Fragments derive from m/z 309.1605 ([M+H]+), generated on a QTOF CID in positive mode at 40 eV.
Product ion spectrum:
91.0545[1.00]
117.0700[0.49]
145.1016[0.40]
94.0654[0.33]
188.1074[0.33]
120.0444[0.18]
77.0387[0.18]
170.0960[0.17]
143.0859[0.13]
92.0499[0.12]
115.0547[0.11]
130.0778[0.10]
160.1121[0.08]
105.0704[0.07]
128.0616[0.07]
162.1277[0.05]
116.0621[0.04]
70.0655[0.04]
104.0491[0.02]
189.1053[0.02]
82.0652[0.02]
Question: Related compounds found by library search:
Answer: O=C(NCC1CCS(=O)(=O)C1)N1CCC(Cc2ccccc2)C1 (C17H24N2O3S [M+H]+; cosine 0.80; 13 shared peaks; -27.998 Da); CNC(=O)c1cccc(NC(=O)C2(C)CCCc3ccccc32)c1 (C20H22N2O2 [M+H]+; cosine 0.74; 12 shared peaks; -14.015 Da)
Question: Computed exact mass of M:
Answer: 308.1525
Question: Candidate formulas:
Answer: C19H20N2O2 (+2.4 ppm), C11H21F5N2O2 (+2.9 ppm), C11H24N4O4S (+4.5 ppm), C14H20F4N2O (+6.6 ppm), C16H24N2O2S (-8.5 ppm); 25 CHNOPSFCl formulas within 10 ppm
Question: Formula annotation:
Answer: C19H20N2O2
Question: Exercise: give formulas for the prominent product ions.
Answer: 145.1016 C11H13+, 117.0700 C9H9+, 91.0545 C7H7+
Question: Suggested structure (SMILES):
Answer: O=C(Nc1ccccc1)C(=O)N1CCCCC1c1ccccc1
